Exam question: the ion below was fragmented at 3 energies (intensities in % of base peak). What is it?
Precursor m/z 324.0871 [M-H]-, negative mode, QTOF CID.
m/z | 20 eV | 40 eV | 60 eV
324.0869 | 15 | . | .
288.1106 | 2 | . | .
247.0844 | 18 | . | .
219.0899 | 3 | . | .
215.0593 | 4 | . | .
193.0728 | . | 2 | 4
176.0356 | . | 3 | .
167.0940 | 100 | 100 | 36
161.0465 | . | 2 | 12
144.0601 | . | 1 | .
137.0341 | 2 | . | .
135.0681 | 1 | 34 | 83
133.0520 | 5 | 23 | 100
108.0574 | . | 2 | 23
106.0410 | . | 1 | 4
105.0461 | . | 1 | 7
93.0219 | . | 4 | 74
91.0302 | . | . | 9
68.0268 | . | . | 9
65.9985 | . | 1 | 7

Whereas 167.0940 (C7H11N4O-) is the most intense fragment under gentle conditions, 133.0520 (C6H5N4-) prevails under harsh ones.
Provide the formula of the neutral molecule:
C13H16ClN5O3
Can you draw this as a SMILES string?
Cc1noc(Cl)c1CC(=O)N1CC(OC)CC1c1ncn[nH]1
